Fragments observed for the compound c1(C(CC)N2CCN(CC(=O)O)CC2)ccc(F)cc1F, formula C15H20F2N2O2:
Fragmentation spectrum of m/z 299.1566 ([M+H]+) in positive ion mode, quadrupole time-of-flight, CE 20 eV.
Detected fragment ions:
strong (>30%): 127.0363 [C7H5F2+] 145.0978 [C6H13N2O2+] 155.0677 [C9H9F2+] 299.1574 [C15H21F2N2O2+]
medium (5-30%): 99.0922 [C5H11N2+]
weak (<5%): 143.0821 [C6H11N2O2+] 279.1523 [C15H20FN2O2+]
